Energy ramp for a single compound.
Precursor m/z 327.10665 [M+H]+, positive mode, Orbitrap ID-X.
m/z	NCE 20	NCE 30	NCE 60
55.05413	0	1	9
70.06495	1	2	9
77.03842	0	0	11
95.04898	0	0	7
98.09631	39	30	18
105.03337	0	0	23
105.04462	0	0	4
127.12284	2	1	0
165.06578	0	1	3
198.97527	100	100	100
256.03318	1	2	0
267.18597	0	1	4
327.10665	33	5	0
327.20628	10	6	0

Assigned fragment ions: 198.97527 C8H8BrO+; 105.03337 C7H5O+; 98.09631 C6H12N+; 77.03842 C6H5+
Formula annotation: C15H23BrN2O
Annotated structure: C1CN(C)CCC1N(C)Cc1ccc(OC)c(Br)c1
What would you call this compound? N-(3-bromo-4-methoxybenzyl)-N,1-dimethyl-4-piperidinamine
